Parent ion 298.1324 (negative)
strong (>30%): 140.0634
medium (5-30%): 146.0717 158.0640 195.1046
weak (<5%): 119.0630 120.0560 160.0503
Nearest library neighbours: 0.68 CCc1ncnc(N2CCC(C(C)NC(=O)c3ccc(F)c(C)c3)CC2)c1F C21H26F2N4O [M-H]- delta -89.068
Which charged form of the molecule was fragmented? [M+HCOO]-
Neutral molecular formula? C11H16FN5O
Which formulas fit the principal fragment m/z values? 195.1046 C9H12FN4-; 146.0717 C8H8N3-; 140.0634 C6H7FN3-
Best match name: 1-[1-(6-ethyl-5-fluoropyrimidin-4-yl)azetidin-3-yl]-3-methylurea
Write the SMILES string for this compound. CCc1ncnc(N2CC(NC(=O)NC)C2)c1F
Instrument: Bruker timsTOF Pro 2
Collision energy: 40 eV
Collision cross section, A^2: 173.5
